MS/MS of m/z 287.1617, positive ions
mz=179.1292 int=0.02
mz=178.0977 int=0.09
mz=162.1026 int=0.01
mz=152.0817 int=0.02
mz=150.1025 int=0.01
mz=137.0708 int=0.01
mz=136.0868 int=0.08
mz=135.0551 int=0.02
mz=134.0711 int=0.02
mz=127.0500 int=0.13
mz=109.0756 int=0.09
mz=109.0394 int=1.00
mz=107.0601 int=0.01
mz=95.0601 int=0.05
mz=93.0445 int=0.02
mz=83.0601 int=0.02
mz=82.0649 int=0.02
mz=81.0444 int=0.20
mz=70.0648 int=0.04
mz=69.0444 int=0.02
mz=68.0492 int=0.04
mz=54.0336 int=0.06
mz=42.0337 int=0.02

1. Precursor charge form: [M+H]+
2. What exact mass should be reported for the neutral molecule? 286.1542
3. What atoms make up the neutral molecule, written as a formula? C14H18N6O
4. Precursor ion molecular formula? C14H19N6O+
5. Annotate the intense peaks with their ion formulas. 178.0977 C9H12N3O+; 109.0394 C5H5N2O+; 81.0444 C4H5N2+
6. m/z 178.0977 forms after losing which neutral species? C5H7N3
7. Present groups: amide, piperazine, imidazole, pyrimidine
8. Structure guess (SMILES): Cc1nccc(N2CCN(C(=O)c3cncn3C)CC2)n1
9. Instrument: Orbitrap ID-X
10. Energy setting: NCE 60%
